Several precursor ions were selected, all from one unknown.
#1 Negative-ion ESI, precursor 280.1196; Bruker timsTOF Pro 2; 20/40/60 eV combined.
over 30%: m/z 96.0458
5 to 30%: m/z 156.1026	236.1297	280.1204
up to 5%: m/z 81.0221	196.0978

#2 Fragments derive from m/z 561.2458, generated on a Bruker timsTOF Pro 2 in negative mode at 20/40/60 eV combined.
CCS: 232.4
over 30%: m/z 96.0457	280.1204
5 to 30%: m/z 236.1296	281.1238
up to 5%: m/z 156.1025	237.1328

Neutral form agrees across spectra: 281.1269 from 280.1196 as [M-H]-, 281.1265 from 561.2458 as [2M-H]-.
1. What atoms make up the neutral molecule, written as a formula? C14H19NO5
2. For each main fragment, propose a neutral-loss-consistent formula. from the [M-H]- precursor, 236.1297 C13H18NO3-; 156.1026 C8H14NO2-; 96.0458 C5H6NO-; 81.0221 C4H3NO-
3. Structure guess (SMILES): C1CC(C)OC1CCC(=O)NCc1ccc(C(=O)O)o1
4. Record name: 5-{[3-(5-methyloxolan-2-yl)propanamido]methyl}furan-2-carboxylic acid
